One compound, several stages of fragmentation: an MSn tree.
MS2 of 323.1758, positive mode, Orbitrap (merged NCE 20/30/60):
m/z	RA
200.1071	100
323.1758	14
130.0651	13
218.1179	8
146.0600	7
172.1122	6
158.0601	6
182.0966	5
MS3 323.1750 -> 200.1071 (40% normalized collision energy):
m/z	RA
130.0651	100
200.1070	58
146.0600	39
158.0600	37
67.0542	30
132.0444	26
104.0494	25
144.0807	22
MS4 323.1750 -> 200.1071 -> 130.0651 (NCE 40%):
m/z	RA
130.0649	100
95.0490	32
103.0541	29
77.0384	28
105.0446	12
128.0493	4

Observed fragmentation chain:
C20H23N2O2+ -(C7H9NO)-> C13H14NO+ -(C4H6O)-> C9H8N+
Question: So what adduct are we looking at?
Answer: [M+H]+
Question: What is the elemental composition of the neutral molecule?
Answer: C20H22N2O2
Question: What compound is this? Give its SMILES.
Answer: C1CCCCC1=Nc1ccccc1C(=O)Nc1ccccc1OC
